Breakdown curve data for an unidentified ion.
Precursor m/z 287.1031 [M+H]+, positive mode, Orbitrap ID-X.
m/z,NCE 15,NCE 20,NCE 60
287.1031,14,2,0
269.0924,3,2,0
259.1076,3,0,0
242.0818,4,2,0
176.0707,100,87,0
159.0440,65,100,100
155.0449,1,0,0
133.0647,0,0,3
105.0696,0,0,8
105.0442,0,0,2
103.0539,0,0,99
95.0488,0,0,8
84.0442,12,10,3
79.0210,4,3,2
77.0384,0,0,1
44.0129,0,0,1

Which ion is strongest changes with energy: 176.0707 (C10H10NO2+) at the low end, 159.0440 (C10H7O2+) at the high end.
Fragment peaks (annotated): 176.0707 C10H10NO2+, 159.0440 C10H7O2+, 103.0539 C8H7+, 84.0442 C4H6NO+
Elemental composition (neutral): C15H14N2O4
Compound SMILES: Cc1ccc2oc(C(=O)NC3CCC(=O)NC3=O)cc2c1
